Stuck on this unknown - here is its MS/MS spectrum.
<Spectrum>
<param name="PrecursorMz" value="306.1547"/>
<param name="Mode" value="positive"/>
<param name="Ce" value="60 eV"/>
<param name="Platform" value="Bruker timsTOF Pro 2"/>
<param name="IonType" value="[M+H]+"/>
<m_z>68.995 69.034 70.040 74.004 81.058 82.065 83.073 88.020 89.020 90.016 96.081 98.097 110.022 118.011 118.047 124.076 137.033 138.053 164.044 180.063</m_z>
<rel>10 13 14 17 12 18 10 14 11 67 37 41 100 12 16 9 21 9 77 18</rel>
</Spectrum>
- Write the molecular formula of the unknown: C12H18F3N5O
- Chemical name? rac-(2R,3R)-1,2-dimethyl-N-[3,3,3-trifluoro-2-(1H-1,2,4-triazol-1-yl)propyl]pyrrolidine-3-carboxamide
- Give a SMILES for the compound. CC1C(C(=O)NCC(n2cncn2)C(F)(F)F)CCN1C
